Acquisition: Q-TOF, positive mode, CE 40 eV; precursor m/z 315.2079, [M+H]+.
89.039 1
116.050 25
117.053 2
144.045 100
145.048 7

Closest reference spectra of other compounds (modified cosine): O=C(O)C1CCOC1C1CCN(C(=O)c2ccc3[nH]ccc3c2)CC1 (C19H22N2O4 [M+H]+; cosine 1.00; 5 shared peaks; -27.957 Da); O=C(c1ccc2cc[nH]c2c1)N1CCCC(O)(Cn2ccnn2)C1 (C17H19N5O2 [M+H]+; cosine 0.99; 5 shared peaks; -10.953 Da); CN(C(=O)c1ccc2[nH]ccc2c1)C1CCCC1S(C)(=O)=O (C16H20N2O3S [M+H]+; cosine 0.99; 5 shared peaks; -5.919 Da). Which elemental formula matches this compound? C19H26N2O2. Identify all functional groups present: amide, methoxy, benzene ring, indole. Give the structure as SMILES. COCCC1(CNC(=O)c2ccc3cc[nH]c3c2)CCCCC1.
